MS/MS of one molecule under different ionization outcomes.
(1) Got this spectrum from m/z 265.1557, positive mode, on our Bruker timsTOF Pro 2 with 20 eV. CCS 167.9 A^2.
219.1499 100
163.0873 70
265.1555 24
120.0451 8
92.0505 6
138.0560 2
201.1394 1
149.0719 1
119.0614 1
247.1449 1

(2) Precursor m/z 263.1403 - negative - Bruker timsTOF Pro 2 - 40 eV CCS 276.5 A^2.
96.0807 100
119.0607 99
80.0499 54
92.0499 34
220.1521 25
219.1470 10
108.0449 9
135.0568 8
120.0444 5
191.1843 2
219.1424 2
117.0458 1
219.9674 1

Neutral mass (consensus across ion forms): 264.1484 from 265.1557 as [M+H]+; 264.1476 from 263.1403 as [M-H]-
Q: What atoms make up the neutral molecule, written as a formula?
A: C14H20N2O3
Q: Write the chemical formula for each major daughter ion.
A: from the [M-H]- precursor, 219.1470 C13H19N2O-, 119.0607 C7H7N2-, 96.0807 C6H10N-, 92.0499 C6H6N-, 80.0499 C5H6N-
Q: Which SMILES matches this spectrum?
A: c1ccc(C(=O)NC(CC(C)(C)C)C(=O)O)nc1C
